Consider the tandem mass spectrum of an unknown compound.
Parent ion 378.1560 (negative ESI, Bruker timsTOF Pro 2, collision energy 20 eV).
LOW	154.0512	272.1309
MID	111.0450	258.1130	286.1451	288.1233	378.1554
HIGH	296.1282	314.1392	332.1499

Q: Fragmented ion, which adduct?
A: [M+HCOO]-
Q: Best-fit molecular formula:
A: C18H23NO5
Q: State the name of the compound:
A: (3R,4S,5R)-N-(8-ethyl-3,4-dihydro-2H-1-benzopyran-4-yl)-3,4,5-trihydroxycyclohex-1-ene-1-carboxamide
Q: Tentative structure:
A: CCc1cccc2c1OCCC2NC(=O)C1=CC(O)C(O)C(O)C1
